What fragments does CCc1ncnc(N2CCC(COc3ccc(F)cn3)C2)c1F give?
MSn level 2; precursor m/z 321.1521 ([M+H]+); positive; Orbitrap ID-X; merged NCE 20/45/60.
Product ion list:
mz,RelativeIntensity,Annotation
55.0541,0.04,C4H7+
67.0541,0.05,C5H7+
124.1118,0.05,
125.0509,0.04,C6H6FN2+
140.0745,0.02,C7H9FN2+
142.0775,0.03,C6H9FN3+
154.0773,0.50,C7H9FN3+
180.0932,0.17,C9H11FN3+
192.1493,0.11,C11H18N3+
193.1012,0.02,
208.1245,0.35,C11H15FN3+
321.1519,1.00,C16H19F2N4O+
